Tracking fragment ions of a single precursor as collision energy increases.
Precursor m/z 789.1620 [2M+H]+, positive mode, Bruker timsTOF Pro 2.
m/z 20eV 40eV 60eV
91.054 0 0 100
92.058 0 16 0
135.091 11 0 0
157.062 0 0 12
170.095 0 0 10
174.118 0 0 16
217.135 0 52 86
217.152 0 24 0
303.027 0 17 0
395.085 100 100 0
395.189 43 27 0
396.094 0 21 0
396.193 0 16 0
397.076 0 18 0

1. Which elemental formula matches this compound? C18H19ClN2O4S
2. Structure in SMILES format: O=C(NCc1ccccc1)C1CN(S(=O)(=O)c2ccccc2Cl)CCO1
